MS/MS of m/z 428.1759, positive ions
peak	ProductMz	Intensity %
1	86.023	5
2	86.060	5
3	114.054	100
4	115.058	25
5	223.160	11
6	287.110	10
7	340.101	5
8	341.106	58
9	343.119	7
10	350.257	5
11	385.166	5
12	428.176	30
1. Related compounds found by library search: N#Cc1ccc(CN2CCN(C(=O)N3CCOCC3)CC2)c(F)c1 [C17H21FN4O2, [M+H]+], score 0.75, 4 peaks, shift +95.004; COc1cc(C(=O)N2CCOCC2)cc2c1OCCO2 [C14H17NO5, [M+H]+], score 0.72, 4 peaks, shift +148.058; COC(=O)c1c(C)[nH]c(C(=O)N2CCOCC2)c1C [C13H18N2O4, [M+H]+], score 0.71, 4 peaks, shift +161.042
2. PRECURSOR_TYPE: [M]+
3. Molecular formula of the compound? C21H22F2N6O2
4. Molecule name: Larotrectinib
5. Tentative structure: O=C(Nc1cnn2ccc(N3CCCC3c3cc(F)ccc3F)nc12)N1CCC(O)C1
6. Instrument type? Orbitrap ID-X
7. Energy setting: 20% (normalized)
